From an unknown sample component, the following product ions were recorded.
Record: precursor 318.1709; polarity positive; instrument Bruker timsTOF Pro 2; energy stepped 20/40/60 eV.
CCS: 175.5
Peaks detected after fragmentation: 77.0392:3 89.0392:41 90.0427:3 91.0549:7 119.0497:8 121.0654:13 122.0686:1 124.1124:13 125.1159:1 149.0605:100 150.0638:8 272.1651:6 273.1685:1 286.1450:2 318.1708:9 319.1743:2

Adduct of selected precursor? [M+H]+
Which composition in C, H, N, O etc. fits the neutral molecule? C18H23NO4
Please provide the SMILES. COCc1cccc(C(=O)N2C(C(=O)O)CC3CCCCC32)c1
